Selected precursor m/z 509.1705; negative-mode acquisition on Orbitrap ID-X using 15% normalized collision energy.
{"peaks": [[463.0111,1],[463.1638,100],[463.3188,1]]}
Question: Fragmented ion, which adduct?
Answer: [M+HCOO]-
Question: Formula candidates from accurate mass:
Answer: C19H30FN2O8P (-0.2 ppm), C14H22F6N8O3 (+0.8 ppm), C24H25ClN6O2 (-1.0 ppm), C17H30ClFN8S2 (+3.4 ppm), C17H24N10O4S (+4.4 ppm); 135 CHNOPSFCl formulas within 5 ppm
Question: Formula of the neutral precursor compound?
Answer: C24H25ClN6O2
Question: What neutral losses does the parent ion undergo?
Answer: CH2O2 (formic acid from the adduct) to 463.1638
Question: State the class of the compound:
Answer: Diazinanes / Piperazines
Question: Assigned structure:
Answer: C(=C)C(=O)Nc1cccc(Oc2nc(Nc3ccc(N4CCN(C)CC4)cc3)ncc2Cl)c1
